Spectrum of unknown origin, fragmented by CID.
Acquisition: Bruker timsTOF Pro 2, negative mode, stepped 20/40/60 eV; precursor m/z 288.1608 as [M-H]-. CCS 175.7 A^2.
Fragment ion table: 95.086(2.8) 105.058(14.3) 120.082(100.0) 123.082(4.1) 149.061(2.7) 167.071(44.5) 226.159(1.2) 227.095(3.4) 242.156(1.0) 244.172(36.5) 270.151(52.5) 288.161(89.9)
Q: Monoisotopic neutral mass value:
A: 289.1678
Q: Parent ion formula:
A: C17H22NO3-
Q: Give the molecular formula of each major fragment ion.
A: 270.151 C17H20NO2-; 244.172 C16H22NO-; 227.095 C14H13NO2-; 167.071 C9H11O3-; 123.082 C8H11O-; 120.082 C8H10N-; 105.058 C7H7N-
Q: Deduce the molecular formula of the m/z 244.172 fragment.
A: C16H22NO-
Q: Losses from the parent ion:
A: H2O (water) to 270.151, CO2 (carbon dioxide) to 244.172
Q: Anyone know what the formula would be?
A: C17H23NO3
Q: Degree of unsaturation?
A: 7
Q: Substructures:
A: carboxylic acid; amide; benzene ring
Q: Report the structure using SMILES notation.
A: CCc1cccc(NC(=O)CC2(C(=O)O)CCCCC2)c1
Q: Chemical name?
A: 1-{[(3-ethylphenyl)carbamoyl]methyl}cyclohexane-1-carboxylic acid
